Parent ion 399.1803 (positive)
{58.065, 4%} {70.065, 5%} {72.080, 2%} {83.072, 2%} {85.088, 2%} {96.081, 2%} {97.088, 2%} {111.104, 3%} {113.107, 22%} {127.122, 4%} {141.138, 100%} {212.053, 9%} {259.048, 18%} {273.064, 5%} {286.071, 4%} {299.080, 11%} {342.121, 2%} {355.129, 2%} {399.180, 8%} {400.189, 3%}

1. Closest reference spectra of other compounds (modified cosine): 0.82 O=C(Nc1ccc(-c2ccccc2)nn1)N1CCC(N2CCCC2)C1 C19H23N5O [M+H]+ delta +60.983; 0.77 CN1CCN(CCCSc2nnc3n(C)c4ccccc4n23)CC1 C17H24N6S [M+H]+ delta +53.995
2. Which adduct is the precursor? [M]+
3. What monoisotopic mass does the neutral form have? 399.1803
4. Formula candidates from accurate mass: C17H32F2NO3PS (0.0 ppm), C22H29N3S2 (+1.4 ppm), C13H27ClFN7O4 (+2.9 ppm), C19H27F2N3O2S (+4.1 ppm); 43 CHNOPSFCl formulas within 5 ppm
5. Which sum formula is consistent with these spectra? C22H29N3S2
6. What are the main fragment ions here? 299.080 C17H17NS2+, 259.048 C14H13NS2+, 212.053 C13H10NS+, 141.138 C8H17N2+, 113.107 C6H13N2+
7. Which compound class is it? Benzothiazines / Phenothiazines
8. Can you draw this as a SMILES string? CCSc1ccc2c(c1)N(CCCN1CCN(C)CC1)c1ccccc1S2
9. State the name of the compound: thiethylperazine
10. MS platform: Orbitrap ID-X
11. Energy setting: NCE 20
